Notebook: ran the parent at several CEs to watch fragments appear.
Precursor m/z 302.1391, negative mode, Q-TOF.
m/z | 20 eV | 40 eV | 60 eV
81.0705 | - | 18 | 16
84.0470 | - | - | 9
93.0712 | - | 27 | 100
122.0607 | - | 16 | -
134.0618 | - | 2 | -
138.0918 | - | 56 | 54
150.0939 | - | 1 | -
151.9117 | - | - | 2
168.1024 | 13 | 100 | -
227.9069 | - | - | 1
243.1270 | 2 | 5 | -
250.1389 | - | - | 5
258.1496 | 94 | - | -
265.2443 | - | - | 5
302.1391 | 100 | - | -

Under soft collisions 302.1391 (C17H20NO4-) leads; under hard collisions 93.0712 (C7H9-) leads.
ADDUCT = [M-H]-
FRAGMENTS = 258.1496 C16H20NO2-, 168.1024 C9H14NO2-, 138.0918 C8H12NO-, 122.0607 C7H8NO-, 93.0712 C7H9-, 81.0705 C6H9-
FORMULA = C17H21NO4
SMILES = CN(Cc1ccc(C(=O)O)cc1)C(=O)C1CC12CCOCC2
